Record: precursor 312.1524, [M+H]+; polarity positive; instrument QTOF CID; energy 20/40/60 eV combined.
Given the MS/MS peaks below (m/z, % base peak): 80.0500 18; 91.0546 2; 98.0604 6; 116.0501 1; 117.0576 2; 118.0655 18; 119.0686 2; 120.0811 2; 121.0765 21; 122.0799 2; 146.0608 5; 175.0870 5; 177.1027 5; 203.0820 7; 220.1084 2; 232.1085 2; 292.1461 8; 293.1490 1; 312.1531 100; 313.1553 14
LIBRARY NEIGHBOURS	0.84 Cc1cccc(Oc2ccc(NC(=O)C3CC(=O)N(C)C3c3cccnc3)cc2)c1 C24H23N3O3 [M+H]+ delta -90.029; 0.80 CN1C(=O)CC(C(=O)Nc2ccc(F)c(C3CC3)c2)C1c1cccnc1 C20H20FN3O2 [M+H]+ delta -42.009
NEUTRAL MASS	311.1445
FORMULA	C15H19F2N3O2
SMILES	CN1C(=O)CC(C(=O)NCCC(C)(F)F)C1c1cccnc1
NAME	(2R,3R)-N-(3,3-difluorobutyl)-1-methyl-5-oxo-2-(pyridin-3-yl)pyrrolidine-3-carboxamide
